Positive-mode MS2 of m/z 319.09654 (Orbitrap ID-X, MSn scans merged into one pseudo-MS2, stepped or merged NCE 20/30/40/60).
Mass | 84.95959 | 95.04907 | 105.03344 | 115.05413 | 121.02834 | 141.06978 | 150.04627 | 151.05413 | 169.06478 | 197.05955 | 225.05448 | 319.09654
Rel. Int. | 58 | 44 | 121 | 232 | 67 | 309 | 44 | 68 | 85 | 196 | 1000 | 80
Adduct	[M+H]+
Formula	C20H14O4
Fragments	225.05448 C14H9O3+, 197.05955 C13H9O2+, 169.06478 C12H9O+, 151.05413 C12H7+, 150.04627 C12H6+, 121.02834 C7H5O2+, 105.03344 C7H5O+, 95.04907 C6H7O+
Diagnostic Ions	105.03344 = benzoyl
Groups	lactone, phenol, benzene ring
Smiles	O=C1OC(c2ccc(O)cc2)(c2ccc(O)cc2)c2ccccc21
Name	phenolphthalein
